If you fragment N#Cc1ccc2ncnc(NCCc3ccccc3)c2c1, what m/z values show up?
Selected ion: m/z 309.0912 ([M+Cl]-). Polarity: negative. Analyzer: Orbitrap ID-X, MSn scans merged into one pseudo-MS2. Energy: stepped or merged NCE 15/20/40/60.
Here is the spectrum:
{142.041, 15.4} {169.052, 26.8} {182.059, 44.5} {273.113, 100.0}
